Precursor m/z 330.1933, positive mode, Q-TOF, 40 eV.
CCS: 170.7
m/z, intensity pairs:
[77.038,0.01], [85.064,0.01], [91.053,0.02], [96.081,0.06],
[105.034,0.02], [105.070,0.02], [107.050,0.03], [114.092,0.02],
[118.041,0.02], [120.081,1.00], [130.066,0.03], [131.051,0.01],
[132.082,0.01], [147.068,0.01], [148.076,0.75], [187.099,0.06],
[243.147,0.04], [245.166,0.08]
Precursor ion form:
[M+H]+
Formula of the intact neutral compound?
C17H23N5O2
Translate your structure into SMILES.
N(C)C(=O)c1ccc(CN2CCCC(O)(Cn3ccnn3)C2)cc1
